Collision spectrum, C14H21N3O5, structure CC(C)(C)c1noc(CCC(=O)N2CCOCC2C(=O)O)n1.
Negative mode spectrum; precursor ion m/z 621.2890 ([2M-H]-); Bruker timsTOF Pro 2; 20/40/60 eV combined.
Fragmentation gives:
96.0453: 0.06 <C5H6NO-> / 130.0511: 0.05 <C5H8NO3-> / 179.1180: 0.04 / 183.0776: 0.02 / 197.0937: 0.45 / 266.1516: 0.12 <C13H20N3O3-> / 310.1407: 1.00 <C14H20N3O5->
